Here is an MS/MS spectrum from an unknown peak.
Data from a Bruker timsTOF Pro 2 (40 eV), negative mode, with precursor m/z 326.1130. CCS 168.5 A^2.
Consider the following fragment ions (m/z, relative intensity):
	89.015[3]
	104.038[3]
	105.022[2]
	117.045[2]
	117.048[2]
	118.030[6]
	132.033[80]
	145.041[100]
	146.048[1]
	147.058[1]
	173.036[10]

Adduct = [M-H]-
Neutral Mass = 327.1195
Formula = C15H16F3N3O2
Rdbe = 8
Groups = amide; nitrile; pyridine; piperidine; trifluoromethyl
Smiles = Cc1ccn(CC(=O)N2CCCC(C(F)(F)F)C2)c(=O)c1C#N
